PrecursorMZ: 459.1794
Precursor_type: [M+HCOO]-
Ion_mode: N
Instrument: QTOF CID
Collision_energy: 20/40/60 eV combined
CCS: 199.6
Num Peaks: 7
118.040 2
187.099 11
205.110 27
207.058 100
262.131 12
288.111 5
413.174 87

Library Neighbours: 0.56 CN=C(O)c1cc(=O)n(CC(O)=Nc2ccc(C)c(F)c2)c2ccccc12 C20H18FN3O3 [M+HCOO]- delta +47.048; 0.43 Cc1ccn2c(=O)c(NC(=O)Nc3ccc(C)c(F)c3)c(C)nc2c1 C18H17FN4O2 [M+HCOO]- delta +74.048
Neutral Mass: 414.1816
Formula: C20H23FN6O3
Fragments: 413.174 C20H22FN6O3-, 262.131 C12H16N5O2-, 207.058 C10H8FN2O2-, 205.110 C10H13N4O-, 187.099 C10H11N4-
Smiles: NC(=O)c1cccnc1N1CCN(C(=O)CNC(=O)NCc2ccc(F)cc2)CC1
